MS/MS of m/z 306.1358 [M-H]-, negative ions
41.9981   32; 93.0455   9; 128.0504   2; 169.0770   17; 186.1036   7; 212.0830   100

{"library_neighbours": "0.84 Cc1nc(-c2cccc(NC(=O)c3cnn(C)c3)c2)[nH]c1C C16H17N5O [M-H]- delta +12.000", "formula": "C17H17N5O", "fragments": "212.0830 C12H10N3O-, 169.0770 C11H9N2-, 41.9981 CNO-", "smiles": "Cc1cnc(C(=O)Nc2cccc(-c3nc(C)c(C)[nH]3)c2)cn1", "instrument": "Orbitrap ID-X", "collision_energy": "NCE 60%"}
